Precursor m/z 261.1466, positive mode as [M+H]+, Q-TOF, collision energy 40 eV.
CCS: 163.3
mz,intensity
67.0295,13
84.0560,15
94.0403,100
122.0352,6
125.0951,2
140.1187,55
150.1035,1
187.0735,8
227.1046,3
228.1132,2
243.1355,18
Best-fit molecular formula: C12H16N6O
Assign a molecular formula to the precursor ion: C12H17N6O+
Which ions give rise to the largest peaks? 243.1355 C12H15N6+, 140.1187 C7H14N3+, 94.0403 C4H4N3+
Putative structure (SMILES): CC(C)(C)c1cc(NC(=O)c2nccnc2N)[nH]n1
